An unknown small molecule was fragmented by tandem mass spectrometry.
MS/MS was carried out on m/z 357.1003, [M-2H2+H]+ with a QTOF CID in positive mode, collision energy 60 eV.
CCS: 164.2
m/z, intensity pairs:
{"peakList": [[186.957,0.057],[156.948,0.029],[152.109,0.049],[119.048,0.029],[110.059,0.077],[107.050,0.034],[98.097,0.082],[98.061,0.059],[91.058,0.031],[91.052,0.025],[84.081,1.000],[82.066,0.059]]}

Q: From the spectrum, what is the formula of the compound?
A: C19H21ClN2O3
Q: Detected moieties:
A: carboxylic acid; tertiary amine; aniline nitrogen; benzene ring; piperazine; aryl chloride
Q: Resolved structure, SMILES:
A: O=C(O)c1ccccc1OCCN1CCN(c2ccc(Cl)cc2)CC1
